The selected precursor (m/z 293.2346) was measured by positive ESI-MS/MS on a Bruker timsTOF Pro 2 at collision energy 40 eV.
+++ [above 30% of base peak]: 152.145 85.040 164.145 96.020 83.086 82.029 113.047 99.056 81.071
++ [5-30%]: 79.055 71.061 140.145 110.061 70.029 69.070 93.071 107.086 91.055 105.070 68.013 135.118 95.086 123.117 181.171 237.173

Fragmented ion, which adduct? [M+H]+. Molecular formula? C16H28N4O. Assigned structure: n1(C(C)(C)C)cc(C(=O)NCC2(C)CCCCCC2)nn1.
